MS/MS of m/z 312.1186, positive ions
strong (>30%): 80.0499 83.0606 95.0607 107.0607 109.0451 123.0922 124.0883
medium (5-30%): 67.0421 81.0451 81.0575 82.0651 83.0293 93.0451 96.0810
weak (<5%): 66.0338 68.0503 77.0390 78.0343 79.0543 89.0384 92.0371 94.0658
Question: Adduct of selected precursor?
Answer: [M+H]+
Question: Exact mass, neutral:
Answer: 311.1104
Question: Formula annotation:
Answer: C14H18FN3O2S
Question: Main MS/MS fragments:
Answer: 123.0922 C7H11N2+, 109.0451 C7H6F+, 107.0607 C6H7N2+, 83.0606 C4H7N2+, 81.0451 C4H5N2+
Question: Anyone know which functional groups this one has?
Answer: sulfonamide, benzene ring, pyrazole, aryl fluoride
Question: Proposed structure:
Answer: Cc1cc(F)cc(S(=O)(=O)NC(C)(C)c2cnn(C)c2)c1
Question: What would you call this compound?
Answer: 3-fluoro-5-methyl-N-[2-(1-methyl-1H-pyrazol-4-yl)propan-2-yl]benzene-1-sulfonamide
Question: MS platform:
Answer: Bruker timsTOF Pro 2
Question: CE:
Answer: 60 eV
Question: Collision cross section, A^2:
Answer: 175.4
